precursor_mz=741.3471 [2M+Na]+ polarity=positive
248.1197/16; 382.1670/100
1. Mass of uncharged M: 359.1780
2. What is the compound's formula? C18H25N5OS
3. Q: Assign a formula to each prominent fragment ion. 382.1670 C18H25N5NaOS+, 248.1197 C11H19N3NaS+
4. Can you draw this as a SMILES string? Cc1ccc(NC(=O)N2CCC(CN(C)Cc3scnc3C)C2)cn1
5. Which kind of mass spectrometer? Bruker timsTOF Pro 2
6. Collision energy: 40 eV
7. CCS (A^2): 254.9
